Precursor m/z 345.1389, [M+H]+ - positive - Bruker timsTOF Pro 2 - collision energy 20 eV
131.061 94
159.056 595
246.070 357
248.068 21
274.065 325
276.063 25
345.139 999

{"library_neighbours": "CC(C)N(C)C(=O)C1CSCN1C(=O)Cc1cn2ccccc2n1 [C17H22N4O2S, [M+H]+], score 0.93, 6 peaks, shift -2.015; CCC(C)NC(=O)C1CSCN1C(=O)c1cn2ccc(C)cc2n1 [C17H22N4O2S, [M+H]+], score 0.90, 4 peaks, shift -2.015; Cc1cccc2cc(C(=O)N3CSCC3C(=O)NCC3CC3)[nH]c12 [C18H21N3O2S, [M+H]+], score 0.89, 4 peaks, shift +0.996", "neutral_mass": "344.1307", "formula": "C17H20N4O2S", "fragments": "274.065 C13H12N3O2S+, 246.070 C12H12N3OS+, 159.056 C9H7N2O+", "name": "N-cyclopropyl-3-(2-{imidazo[1,2-a]pyridin-2-yl}acetyl)-N-methyl-1,3-thiazolidine-4-carboxamide", "smiles": "CN(C(=O)C1CSCN1C(=O)Cc1cn2ccccc2n1)C1CC1"}
